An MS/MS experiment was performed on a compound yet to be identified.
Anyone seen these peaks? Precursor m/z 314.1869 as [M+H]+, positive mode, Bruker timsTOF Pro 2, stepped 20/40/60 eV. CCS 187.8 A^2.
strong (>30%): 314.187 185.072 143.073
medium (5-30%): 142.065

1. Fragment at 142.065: C10H8N+
2. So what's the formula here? C18H23N3O2
3. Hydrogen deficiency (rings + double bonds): 9
4. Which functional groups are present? urea; benzene ring; pyridine; morpholine
5. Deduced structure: c1ccnc2ccc(CNC(=O)N3CCOC(CCC)C3)cc12
